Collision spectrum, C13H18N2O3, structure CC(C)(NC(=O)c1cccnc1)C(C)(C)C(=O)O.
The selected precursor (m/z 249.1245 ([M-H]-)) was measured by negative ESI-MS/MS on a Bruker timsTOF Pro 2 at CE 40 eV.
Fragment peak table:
```
121.0409 (1000) <C6H5N2O->
78.0351 (286) <C5H4N->
87.0451 (68) <C4H7O2->
120.0431 (27)
```
